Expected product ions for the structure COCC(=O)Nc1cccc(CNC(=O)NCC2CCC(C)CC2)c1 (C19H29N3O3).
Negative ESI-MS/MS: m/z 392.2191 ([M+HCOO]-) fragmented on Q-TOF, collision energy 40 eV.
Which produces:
abundant, > 30 %: 193.098 / 219.079 / 346.214 | less abundant, 5–30 %: 147.057 / 121.076 | low abundance, ≤ 5 %: 274.190
Collision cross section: 197.7
